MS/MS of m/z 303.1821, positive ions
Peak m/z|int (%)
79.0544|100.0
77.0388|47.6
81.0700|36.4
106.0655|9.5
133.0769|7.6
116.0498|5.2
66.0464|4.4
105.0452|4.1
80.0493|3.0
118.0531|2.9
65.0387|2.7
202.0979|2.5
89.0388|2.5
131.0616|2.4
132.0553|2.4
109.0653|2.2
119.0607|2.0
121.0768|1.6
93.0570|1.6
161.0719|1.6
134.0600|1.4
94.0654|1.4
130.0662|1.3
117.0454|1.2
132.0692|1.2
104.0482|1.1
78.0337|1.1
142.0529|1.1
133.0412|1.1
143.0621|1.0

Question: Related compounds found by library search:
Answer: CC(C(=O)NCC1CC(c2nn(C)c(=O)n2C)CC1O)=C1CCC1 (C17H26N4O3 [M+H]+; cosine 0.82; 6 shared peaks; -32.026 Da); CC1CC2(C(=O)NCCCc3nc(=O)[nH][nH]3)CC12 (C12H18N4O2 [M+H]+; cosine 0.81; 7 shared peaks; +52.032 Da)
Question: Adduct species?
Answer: [M+H]+
Question: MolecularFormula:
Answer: C16H22N4O2
Question: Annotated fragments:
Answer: 81.0700 C6H9+, 79.0544 C6H7+, 77.0388 C6H5+
Question: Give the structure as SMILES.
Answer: CC(C)(C)C#CC(=O)N1CCCCC1c1[nH]ncc1C(N)=O
Question: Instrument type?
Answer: Bruker timsTOF Pro 2
Question: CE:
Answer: 60 eV
Question: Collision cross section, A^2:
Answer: 178.5
